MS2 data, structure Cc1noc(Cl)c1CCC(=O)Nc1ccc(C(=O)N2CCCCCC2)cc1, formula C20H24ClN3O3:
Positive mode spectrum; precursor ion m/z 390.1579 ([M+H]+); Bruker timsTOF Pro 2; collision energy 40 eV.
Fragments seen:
120.0445 98 C7H6NO+
126.0914 42 C7H12NO+
158.0603 43 C10H8NO+
186.0554 100 C11H8NO2+
213.0659 29 C12H9N2O2+
285.1595 36
291.0533 34 C14H12ClN2O3+
300.1703 32 C17H22N3O2+
